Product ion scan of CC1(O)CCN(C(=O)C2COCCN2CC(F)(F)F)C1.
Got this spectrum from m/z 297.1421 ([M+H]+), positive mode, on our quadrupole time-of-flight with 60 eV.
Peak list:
80.050 | 5 / 83.011 | 11 / 84.081 | 7 / 85.053 | 5 / 92.031 | 58 / 110.022 | 53 / 112.038 | 100 / 124.038 | 5 / 138.053 | 54 / 140.069 | 73 / 150.054 | 19 / 168.064 | 60
CCS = 159.1
